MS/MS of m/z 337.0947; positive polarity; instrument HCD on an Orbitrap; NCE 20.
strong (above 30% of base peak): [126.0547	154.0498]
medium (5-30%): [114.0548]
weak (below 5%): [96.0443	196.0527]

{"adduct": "[M+H]+", "candidate_formulas": "C13H19F2N2O2PS (+0.4 ppm), C16H17ClN2O4 (-0.8 ppm), C12H18FN2O6P (-3.7 ppm); 44 CHNOPSFCl formulas within 5 ppm", "formula": "C16H17ClN2O4", "precursor_ion": "C16H18ClN2O4+", "fragments": "154.0498 C7H8NO3+, 126.0547 C6H8NO2+, 114.0548 C5H8NO2+", "smiles": "Cc1cc(COCC(=O)N2CC(C)Oc3ccc(Cl)cc32)no1"}
